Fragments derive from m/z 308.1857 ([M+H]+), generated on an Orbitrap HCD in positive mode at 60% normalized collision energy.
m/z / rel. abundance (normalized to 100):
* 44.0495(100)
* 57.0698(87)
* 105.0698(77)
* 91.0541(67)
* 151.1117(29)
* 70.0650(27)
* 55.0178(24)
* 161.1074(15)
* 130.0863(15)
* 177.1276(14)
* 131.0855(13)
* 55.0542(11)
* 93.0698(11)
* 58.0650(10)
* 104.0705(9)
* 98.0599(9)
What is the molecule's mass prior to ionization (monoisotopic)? 307.1784
Parent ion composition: C17H26NO4+
Fragment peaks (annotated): 151.1117 C10H15O+; 105.0698 C8H9+; 91.0541 C7H7+; 57.0698 C4H9+; 44.0495 C2H6N+
What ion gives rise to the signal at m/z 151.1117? C10H15O+
Product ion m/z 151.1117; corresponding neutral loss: C7H11NO3
Indicative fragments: 57.0698 = butyl cation
Molecular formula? C17H25NO4
What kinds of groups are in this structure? carboxylic acid; amide; benzene ring
Structure, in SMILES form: CC(Oc1cccc(C(C)(C)C)c1)C(=O)N(C)CCC(=O)O
